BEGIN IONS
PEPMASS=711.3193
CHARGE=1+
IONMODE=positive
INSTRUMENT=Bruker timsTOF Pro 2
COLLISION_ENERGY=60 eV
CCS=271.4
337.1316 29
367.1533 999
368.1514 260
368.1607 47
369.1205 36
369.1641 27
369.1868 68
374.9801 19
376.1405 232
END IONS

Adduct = [2M+Na]+
Formula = C18H21FN4O2
Rdbe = 10
